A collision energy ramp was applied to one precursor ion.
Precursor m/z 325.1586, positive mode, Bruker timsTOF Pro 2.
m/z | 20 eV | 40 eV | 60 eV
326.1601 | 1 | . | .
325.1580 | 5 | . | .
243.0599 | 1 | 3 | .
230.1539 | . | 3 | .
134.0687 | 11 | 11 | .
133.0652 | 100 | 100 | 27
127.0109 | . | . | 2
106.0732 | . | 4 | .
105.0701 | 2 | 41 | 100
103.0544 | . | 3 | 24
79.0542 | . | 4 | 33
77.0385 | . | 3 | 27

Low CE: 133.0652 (C9H9O+) most intense. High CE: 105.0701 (C8H9+) most intense.
Which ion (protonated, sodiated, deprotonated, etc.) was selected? [M+H]+. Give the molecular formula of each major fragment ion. 133.0652 C9H9O+, 105.0701 C8H9+, 103.0544 C8H7+, 79.0542 C6H7+, 77.0385 C6H5+. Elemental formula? C16H24N2O3S. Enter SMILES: Cc1ccc(C(=O)N2CCCCC2CNS(C)(=O)=O)c(C)c1. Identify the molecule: N-{[1-(2,4-dimethylbenzoyl)piperidin-2-yl]methyl}methanesulfonamide.
